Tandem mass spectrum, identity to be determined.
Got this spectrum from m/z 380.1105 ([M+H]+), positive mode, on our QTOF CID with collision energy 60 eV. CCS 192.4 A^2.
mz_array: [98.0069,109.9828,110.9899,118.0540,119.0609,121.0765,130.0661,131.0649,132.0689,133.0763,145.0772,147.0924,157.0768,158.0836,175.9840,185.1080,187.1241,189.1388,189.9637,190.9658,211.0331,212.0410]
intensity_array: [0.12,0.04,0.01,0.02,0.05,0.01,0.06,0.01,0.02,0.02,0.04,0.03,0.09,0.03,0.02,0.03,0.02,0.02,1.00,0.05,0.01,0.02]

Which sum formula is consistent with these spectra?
C17H21N3O3S2
What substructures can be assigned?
amide, aniline nitrogen, sulfonamide, benzene ring, thiophene
Structure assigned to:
N-[2-(azepan-1-yl)phenyl]-5-sulfamoylthiophene-3-carboxamide
SMILES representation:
c1(S(N)(=O)=O)cc(C(=O)Nc2ccccc2N2CCCCCC2)cs1
